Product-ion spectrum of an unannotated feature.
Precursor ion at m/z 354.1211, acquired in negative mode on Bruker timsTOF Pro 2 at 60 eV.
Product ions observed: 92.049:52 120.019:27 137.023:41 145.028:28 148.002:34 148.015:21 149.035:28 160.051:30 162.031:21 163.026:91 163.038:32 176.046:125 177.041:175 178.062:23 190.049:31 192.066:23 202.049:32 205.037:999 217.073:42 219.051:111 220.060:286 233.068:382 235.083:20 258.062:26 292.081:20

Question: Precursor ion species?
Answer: [M-H]-
Question: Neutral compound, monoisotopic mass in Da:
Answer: 355.1281
Question: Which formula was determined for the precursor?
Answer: C17H16N5O4-
Question: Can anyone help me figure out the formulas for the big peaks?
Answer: 233.068 C10H9N4O3-; 219.051 C9H7N4O3-; 217.073 C10H9N4O2-; 205.037 C8H5N4O3-; 177.041 C7H5N4O2-; 176.046 C8H6N3O2-; 163.026 C6H3N4O2-; 92.049 C6H6N-
Question: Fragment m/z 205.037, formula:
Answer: C8H5N4O3-
Question: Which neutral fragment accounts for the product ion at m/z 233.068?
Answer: C7H7NO
Question: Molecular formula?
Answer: C17H17N5O4
Question: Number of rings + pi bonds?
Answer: 12
Question: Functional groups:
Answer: amide, phenol, benzene ring, pyrimidine
Question: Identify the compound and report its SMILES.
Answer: Cn1c(=O)c2nc(CCC(=O)Nc3ccccc3)c(O)nc2n(C)c1=O
